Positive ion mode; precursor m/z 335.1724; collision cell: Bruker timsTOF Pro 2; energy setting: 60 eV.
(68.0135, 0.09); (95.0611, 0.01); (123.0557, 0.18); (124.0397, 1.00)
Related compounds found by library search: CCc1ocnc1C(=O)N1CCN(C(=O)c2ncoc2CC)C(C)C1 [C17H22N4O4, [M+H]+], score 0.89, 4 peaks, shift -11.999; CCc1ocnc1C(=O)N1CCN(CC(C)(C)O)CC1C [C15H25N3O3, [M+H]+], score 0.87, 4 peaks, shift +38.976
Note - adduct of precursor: [M+H]+
State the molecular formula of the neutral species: C16H22N4O4
Any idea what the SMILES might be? CCc1ocnc1C(=O)NCC(CC)NC(=O)c1ncoc1CC
